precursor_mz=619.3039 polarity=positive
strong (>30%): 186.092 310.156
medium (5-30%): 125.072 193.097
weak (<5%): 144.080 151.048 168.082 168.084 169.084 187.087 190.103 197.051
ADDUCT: [2M+H]+
FORMULA: C18H19N3O2
FRAGMENTS: 310.156 C18H20N3O2+, 193.097 C10H13N2O2+, 186.092 C12H12NO+, 125.072 C6H9N2O+
RDBE: 11
SMILES: Cn1cc(NC(=O)CCCc2c[nH]c3ccccc23)ccc1=O
INSTRUMENT: Bruker timsTOF Pro 2
COLLISION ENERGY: stepped 20/40/60 eV
CCS: 246.0
